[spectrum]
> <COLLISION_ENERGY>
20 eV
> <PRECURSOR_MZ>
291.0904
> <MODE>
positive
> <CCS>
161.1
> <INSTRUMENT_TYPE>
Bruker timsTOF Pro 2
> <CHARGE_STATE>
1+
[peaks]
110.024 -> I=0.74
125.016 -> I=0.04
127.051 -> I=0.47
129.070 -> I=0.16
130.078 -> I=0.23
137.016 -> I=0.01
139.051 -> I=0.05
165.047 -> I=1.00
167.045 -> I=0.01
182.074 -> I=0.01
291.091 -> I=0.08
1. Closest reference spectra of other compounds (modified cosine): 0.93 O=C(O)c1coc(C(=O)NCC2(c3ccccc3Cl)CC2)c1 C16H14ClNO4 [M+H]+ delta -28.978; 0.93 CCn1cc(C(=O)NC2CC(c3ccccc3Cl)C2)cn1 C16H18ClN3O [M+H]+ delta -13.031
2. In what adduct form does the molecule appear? [M+H]+
3. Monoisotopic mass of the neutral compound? 290.0822
4. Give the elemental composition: C15H15ClN2O2
5. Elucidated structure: Cc1ocnc1C(=O)NCC1(c2ccccc2Cl)CC1
